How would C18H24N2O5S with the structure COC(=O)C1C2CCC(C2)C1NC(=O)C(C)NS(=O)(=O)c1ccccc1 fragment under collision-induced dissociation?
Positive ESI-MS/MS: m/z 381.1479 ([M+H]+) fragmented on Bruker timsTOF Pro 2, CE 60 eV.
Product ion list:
65.039  0.060; 67.055  0.035; 72.045  0.152; 73.029  0.022;
77.039  1.000; 87.045  0.051; 91.055  0.118; 93.034  0.734;
93.071  0.141; 94.066  0.037; 96.045  0.026; 110.060  0.046;
110.097  0.089; 121.065  0.504; 138.092  0.097; 139.076  0.025;
141.001  0.217; 184.042  0.021
